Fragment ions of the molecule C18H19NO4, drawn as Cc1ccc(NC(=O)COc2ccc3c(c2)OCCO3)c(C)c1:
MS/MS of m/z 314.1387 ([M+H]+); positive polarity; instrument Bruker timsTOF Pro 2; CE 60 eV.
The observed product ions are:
[120.0813:100]
[96.0210:31]
[107.0134:24]
[91.0546:14]
[77.0390:14]
[106.0665:11]
[152.0475:8]
[93.0705:7]
